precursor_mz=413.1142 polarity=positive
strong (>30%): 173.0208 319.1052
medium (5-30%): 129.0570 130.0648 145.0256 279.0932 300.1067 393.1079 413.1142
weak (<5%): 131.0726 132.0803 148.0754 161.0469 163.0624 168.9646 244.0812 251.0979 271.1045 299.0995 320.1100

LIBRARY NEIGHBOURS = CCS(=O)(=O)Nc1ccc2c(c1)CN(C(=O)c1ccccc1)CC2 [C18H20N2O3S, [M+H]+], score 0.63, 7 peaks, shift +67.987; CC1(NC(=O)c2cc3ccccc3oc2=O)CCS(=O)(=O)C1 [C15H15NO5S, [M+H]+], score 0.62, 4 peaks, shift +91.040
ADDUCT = [M+H]+
NEUTRAL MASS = 412.1068
FORMULA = C19H19F3N2O3S
RDBE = 10
SMILES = CCS(=O)(=O)N1CCCc2cc(NC(=O)c3ccccc3C(F)(F)F)ccc21
INSTRUMENT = Orbitrap ID-X
COLLISION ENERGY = stepped or merged NCE 20/30/60
